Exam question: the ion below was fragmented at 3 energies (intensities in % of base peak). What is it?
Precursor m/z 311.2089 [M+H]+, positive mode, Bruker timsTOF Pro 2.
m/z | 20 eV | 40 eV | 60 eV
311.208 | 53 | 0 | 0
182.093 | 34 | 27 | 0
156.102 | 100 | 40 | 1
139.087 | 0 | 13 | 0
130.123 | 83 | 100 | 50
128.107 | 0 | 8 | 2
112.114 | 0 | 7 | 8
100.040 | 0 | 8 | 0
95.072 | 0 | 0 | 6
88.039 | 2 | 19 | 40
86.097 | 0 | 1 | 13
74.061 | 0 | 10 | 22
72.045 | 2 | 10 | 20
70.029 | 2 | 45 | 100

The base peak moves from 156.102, C8H14NO2+, at the lowest energy to 70.029, C3H4NO+, at the highest.
fragments: 182.093 C8H12N3O2+; 156.102 C8H14NO2+; 139.087 C7H11N2O+; 130.123 C7H16NO+; 88.039 C3H6NO2+; 86.097 C5H12N+; 74.061 C3H8NO+; 72.045 C3H6NO+
formula: C15H26N4O3
smiles: CCCC1CN(C(=O)NCc2noc(C(C)(C)C)n2)CCO1
name: N-[(5-tert-butyl-1,2,4-oxadiazol-3-yl)methyl]-2-propylmorpholine-4-carboxamide
